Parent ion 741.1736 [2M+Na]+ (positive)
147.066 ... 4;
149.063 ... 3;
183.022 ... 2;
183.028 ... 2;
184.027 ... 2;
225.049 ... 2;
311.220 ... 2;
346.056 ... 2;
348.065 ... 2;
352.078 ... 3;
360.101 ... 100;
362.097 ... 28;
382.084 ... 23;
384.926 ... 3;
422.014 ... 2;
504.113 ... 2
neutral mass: 359.0924
formula: C19H18ClNO4
precursor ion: C38H36Cl2N2NaO8+
groups: imide, benzene ring, aryl chloride
smiles: c12cc(CN3C(=O)C4C5C=CC(CC5)C4C3=O)c(Cl)cc1OCCO2
instrument: Bruker timsTOF Pro 2
collision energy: 20/40/60 eV combined
ccs: 249.9
